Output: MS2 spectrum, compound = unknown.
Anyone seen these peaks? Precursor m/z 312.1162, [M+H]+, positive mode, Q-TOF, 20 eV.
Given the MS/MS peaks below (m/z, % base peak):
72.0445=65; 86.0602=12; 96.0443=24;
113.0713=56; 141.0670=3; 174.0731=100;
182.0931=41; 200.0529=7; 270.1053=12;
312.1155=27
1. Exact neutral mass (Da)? 311.1081
2. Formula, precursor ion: C14H16F2N3O3+
3. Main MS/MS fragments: 270.1053 C12H14F2N3O2+, 200.0529 C9H8F2NO2+, 174.0731 C8H10F2NO+, 113.0713 C5H9N2O+, 96.0443 C5H6NO+, 72.0445 C3H6NO+
4. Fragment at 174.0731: C8H10F2NO+
5. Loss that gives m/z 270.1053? C2H2O
6. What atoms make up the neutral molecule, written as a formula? C14H15F2N3O3
7. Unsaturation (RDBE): 8
8. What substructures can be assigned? urea, benzene ring, aryl fluoride
9. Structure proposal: Cc1noc(C)c1NC(=O)NCCOc1ccc(F)cc1F
